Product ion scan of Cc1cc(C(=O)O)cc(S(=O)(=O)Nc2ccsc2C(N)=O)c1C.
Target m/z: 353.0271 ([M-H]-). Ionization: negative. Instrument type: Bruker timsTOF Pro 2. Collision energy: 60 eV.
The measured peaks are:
# abundant (> 30 %)
98.0074 [C4H4NS-]
# less abundant (5–30 %)
63.9630 [O2S-] 70.9836 96.9995 [C4H3NS-] 141.0117 [C5H5N2OS-] 143.9583 [C4H2NOS2-]
# low abundance (≤ 5 %)
123.0266 [C7H7S-] 151.0232 [C8H7OS-]
CCS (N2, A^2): 175.9
